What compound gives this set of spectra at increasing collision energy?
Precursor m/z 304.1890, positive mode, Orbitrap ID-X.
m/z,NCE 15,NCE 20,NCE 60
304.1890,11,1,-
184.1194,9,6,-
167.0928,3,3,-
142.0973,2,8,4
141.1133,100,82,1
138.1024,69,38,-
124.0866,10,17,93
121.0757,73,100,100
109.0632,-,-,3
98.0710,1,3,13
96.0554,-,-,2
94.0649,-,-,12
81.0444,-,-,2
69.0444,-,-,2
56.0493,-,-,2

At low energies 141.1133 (C6H13N4+) dominates the spectrum; 121.0757 (C7H9N2+) does so at high energies.
Question: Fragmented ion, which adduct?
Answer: [M+H]+
Question: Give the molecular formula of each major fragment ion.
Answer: 141.1133 C6H13N4+; 138.1024 C7H12N3+; 124.0866 C6H10N3+; 121.0757 C7H9N2+; 98.0710 C4H8N3+; 94.0649 C6H8N+
Question: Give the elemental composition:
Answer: C14H21N7O
Question: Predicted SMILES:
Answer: CCc1nc(C(C)NC(=O)NC2CCCc3cn[nH]c32)n[nH]1
